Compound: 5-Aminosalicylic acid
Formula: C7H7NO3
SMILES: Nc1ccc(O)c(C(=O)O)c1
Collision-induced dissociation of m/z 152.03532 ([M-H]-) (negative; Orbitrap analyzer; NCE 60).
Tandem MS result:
78.03429 11 C5H4N-
107.03706 100 C6H5NO-
108.04490 9 C6H6NO-
